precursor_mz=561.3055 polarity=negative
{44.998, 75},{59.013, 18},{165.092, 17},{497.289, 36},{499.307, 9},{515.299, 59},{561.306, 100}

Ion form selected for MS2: [M+HCOO]-
Neutral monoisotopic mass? 516.3087
Formula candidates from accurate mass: C26H52Cl2FO2P (+1.3 ppm), C25H51Cl2FN2OS (-2.0 ppm), C17H45N10O4PS (-2.1 ppm), C30H44O7 (-2.7 ppm); 83 CHNOPSFCl formulas within 5 ppm
Which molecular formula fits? C30H44O7
Instrument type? Orbitrap ID-X
CE: NCE 20
